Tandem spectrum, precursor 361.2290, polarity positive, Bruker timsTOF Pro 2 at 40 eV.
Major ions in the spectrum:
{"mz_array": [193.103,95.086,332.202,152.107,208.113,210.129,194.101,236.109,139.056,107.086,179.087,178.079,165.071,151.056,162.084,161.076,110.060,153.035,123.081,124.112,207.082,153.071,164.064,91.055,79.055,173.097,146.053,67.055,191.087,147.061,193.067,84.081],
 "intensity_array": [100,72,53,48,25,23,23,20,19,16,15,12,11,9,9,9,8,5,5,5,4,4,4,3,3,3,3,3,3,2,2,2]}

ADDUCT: [M+H]+
NEUTRAL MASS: 360.2213
FRAGMENTS: 332.202 C20H27FNO2+, 208.113 C12H15FNO+, 193.103 C12H14FO+, 152.107 C9H14NO+, 95.086 C7H11+
FORMULA: C21H29FN2O2
RDBE: 8
GROUPS: amide; methoxy; secondary amine; benzene ring; piperidine; pyrrolidine; aryl fluoride
SMILES: COc1ccc(C2CCN(C(=O)C3CC4(CCNCC4)C3)C2C)cc1F
